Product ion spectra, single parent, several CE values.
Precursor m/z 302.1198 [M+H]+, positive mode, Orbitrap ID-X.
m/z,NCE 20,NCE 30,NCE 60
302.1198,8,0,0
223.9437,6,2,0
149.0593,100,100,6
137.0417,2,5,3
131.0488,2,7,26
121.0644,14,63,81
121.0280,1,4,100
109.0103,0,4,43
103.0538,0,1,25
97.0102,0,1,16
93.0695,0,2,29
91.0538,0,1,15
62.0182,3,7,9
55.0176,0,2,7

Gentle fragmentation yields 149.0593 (C9H9O2+) as the main ion, while stronger fragmentation makes 121.0280 (C7H5O2+) the main ion.
Annotate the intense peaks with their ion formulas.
149.0593 C9H9O2+, 131.0488 C9H7O+, 121.0644 C8H9O+, 121.0280 C7H5O2+, 109.0103 C6H5S+, 103.0538 C8H7+, 97.0102 C5H5S+, 93.0695 C7H9+
Predicted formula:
C17H19NO2S
Molecular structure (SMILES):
CCOc1ccccc1C(=O)NCC1(c2cccs2)CC1
